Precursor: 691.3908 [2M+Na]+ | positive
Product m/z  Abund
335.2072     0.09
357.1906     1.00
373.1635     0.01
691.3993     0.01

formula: C17H26N4O3
fragments: 357.1906 C17H26N4NaO3+
instrument: Bruker timsTOF Pro 2
collision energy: 20 eV
ccs: 281.0
